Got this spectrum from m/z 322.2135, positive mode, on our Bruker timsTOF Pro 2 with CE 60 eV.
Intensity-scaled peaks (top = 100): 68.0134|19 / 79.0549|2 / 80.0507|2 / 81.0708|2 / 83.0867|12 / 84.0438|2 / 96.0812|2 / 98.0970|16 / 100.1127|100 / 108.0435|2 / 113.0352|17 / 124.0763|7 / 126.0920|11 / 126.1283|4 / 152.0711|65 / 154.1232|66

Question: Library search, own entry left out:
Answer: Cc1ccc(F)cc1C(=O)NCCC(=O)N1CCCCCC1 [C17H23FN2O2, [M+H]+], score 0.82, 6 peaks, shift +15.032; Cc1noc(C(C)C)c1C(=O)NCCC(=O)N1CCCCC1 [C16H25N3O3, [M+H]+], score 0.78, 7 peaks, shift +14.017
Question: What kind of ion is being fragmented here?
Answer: [M+H]+
Question: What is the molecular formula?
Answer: C17H27N3O3
Question: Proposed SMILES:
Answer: CCC(C)c1cc(C(=O)NCCC(=O)N2CCCCCC2)on1
